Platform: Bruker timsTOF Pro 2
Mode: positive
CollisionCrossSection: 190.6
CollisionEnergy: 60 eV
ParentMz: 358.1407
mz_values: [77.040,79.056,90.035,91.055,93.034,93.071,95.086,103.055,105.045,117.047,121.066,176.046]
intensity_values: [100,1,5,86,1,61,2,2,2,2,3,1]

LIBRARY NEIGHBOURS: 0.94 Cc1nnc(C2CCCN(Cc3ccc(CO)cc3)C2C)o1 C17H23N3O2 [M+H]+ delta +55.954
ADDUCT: [M+H]+
FORMULA: C18H19N3O5
FRAGMENTS: 93.071 C7H9+, 91.055 C7H7+, 77.040 C6H5+
GROUPS: ester; amide; methoxy; benzene ring
SMILES: COC(=O)C1(C(=O)Nc2cccc(-c3noc(=O)[nH]3)c2)CC2(CCC2)C1
